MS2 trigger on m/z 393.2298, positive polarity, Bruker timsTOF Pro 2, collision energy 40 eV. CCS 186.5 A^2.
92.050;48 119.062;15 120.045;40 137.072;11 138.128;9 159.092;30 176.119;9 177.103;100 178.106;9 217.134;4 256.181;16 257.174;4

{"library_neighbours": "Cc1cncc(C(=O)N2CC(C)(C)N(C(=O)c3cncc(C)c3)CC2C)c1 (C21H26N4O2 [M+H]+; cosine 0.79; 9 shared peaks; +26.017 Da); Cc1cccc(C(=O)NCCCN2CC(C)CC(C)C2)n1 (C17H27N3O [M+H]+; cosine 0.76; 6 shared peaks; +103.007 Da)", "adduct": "[M+H]+", "neutral_mass": "392.2212", "candidate_formulas": "C19H36O6S (-1.9 ppm), C23H28N4O2 (+3.3 ppm), C19H34ClFN2O3 (-4.3 ppm); 54 CHNOPSFCl formulas within 10 ppm", "formula": "C23H28N4O2", "smiles": "c1(C)cccc(C(=O)N2CC(C)N(C(=O)c3cccc(C)n3)CC23CCCC3)n1", "name": "8-methyl-6,9-bis(6-methylpyridine-2-carbonyl)-6,9-diazaspiro[4.5]decane"}
